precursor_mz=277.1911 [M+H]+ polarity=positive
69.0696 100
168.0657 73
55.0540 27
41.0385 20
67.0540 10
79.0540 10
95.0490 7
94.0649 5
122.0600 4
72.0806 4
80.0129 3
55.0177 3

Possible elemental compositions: C16H24N2O2 (+0.2 ppm), C11H25ClN6 (+3.3 ppm), C13H25FN2O3 (-4.0 ppm); 4 CHNOPSFCl formulas within 5 ppm. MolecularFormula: C16H24N2O2. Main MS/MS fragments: 79.0540 C6H7+, 69.0696 C5H9+, 67.0540 C5H7+, 55.0540 C4H7+, 41.0385 C3H5+. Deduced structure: C1(C)CCCCC1CNC(=O)c1noc2c1CCCC2. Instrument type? Orbitrap ID-X. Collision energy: NCE 60%.
